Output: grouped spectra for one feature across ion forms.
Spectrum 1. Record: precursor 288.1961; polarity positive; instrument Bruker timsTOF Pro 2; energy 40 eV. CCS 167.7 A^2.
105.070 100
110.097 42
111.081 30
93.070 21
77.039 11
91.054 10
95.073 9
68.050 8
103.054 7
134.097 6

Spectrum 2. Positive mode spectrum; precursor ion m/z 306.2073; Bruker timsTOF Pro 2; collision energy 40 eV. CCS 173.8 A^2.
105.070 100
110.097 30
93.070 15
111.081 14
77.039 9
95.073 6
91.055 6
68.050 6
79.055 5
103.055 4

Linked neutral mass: 305.1994 from 288.1961 as [M+H-H2O]+; 305.2000 from 306.2073 as [M+H]+
Formula	C18H27NO3
Fragments	from the [M+H-H2O]+ precursor, 111.081 C7H11O+, 110.097 C7H12N+, 105.070 C8H9+, 93.070 C7H9+, 77.039 C6H5+
Smiles	CCOC1CC(O)(CNC(=O)C(C)c2ccccc2)C1(C)C
